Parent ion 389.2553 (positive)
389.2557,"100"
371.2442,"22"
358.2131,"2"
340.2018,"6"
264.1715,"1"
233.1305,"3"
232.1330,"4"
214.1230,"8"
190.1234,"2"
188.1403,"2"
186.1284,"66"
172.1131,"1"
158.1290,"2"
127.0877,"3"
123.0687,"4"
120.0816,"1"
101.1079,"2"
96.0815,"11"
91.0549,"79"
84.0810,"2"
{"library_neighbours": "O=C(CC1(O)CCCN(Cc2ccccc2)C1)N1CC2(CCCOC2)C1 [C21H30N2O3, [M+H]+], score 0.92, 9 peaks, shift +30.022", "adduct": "[M+H]+", "formula": "C21H32N4O3", "precursor_ion": "C21H33N4O3+", "fragments": "371.2442 C21H31N4O2+, 340.2018 C20H26N3O2+, 232.1330 C14H18NO2+, 214.1230 C14H16NO+, 186.1284 C13H16N+, 127.0877 C6H11N2O+, 96.0815 C6H10N+, 91.0549 C7H7+", "neutral_losses": "H2O (water) to 371.2442", "smiles": "CNC(=O)NC1CCN(C(=O)CC2(O)CCCN(Cc3ccccc3)C2)CC1", "name": "1-{1-[2-(1-benzyl-3-hydroxypiperidin-3-yl)acetyl]piperidin-4-yl}-3-methylurea", "instrument": "Bruker timsTOF Pro 2", "collision_energy": "20/40/60 eV combined", "ccs": "190.9"}
